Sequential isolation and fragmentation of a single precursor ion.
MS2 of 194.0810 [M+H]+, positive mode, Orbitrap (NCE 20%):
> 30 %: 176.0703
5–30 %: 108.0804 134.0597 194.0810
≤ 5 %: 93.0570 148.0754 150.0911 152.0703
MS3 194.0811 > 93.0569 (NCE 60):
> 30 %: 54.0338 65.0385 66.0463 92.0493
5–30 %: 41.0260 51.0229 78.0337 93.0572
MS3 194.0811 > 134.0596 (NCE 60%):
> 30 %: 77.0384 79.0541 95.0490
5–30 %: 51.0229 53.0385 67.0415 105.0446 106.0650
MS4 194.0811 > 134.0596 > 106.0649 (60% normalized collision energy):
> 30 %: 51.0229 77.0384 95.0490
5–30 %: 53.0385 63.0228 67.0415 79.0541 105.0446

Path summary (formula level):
C10H12NO3+ -(C4H5O3)-> C6H7N+
C10H12NO3+ -(C2H4O2)-> C8H8NO+ -(CO)-> C7H8N+
formula: C10H11NO3
smiles: CC(=O)Nc1cccc(C(=O)O)c1C
name: 3-ACETAMIDO-2-METHYLBENZOIC ACID
